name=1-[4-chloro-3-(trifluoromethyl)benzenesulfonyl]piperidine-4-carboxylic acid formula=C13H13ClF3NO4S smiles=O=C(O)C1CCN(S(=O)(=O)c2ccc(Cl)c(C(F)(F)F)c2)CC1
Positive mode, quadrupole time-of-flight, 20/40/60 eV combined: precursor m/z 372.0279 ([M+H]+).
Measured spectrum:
82.065 / 15 <C5H8N+>, 83.073 / 7 <C5H9N+>, 144.018 / 4 <C7H3F3+>, 178.988 / 100 <C7H3ClF3+>, 206.994 / 25, 242.949 / 39 <C7H3ClF3O2S+>, 271.976 / 23 <C8H6ClF3NO2S+>, 326.023 / 91 <C12H12ClF3NO2S+>, 354.017 / 22 <C13H12ClF3NO3S+>, 372.028 / 18 <C13H14ClF3NO4S+>
Collision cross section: 172.1
